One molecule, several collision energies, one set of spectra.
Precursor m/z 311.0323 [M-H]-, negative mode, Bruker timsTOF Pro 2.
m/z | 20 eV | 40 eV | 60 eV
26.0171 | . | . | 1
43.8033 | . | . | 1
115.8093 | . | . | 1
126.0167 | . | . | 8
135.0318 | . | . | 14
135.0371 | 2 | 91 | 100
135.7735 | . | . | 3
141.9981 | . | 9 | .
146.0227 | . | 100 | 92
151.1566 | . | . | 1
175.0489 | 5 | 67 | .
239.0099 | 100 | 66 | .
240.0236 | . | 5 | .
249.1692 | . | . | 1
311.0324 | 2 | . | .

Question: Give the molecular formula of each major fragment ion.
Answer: 239.0099 C10H5F2N2OS-; 146.0227 C6H3F3N-
Question: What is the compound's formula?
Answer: C10H11F3N2O4S
Question: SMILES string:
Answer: CN(CCC(=O)O)S(=O)(=O)c1cccnc1C(F)(F)F
